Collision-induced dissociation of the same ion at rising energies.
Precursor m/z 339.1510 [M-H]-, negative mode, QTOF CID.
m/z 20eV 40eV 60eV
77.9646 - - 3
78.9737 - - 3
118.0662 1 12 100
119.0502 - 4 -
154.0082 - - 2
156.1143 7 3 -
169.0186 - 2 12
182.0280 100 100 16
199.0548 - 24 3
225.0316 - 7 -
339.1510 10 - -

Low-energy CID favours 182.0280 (C8H8NO2S-), whereas high-energy CID favours 118.0662 (C8H8N-).
FRAGMENTS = 199.0548 C8H11N2O2S-; 182.0280 C8H8NO2S-; 118.0662 C8H8N-
FORMULA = C15H24N4O3S
SMILES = CN1CCCC(NC(=O)NCCc2ccc(S(N)(=O)=O)cc2)C1
